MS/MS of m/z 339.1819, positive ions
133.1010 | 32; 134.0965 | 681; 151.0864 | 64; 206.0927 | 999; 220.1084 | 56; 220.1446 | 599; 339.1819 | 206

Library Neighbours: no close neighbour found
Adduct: [M+H]+
Neutral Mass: 338.1743
Candidate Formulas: C16H31FO2S2 (-1.0 ppm), C19H22N4O2 (+1.0 ppm), C15H27FO7 (+1.6 ppm), C14H23ClN8 (+3.6 ppm), C17H27N2O3P (-3.9 ppm); 21 CHNOPSFCl formulas within 5 ppm
Formula: C19H22N4O2
Precursor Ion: C19H23N4O2+
Rdbe: 11
Smiles: CNC(=O)c1ccc(C(=O)N2CCN(C)CC2c2ccccc2)cn1
Instrument: Orbitrap ID-X
Collision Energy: NCE 20%
